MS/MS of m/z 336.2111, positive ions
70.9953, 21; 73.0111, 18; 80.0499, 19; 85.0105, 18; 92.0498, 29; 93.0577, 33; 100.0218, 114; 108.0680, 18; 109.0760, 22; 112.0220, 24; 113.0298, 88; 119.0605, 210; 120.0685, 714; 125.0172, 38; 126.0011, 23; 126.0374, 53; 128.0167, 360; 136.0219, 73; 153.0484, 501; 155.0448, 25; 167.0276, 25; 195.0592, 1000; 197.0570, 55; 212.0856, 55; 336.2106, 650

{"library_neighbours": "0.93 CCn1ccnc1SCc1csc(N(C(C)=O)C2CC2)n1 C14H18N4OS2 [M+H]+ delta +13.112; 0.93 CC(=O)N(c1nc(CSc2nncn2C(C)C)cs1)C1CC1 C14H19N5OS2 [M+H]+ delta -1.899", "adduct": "[M+H]+", "formula": "C18H29N3OS", "fragments": "195.0592 C9H11N2OS+; 153.0484 C7H9N2S+; 100.0218 C4H6NS+", "groups": "amide; secondary amine; thiazole", "smiles": "CC(=O)N(c1nc(CNC(C)CC2CCCCC2)cs1)C1CC1", "instrument": "Bruker timsTOF Pro 2", "collision_energy": "stepped 20/40/60 eV", "ccs": "185.0"}
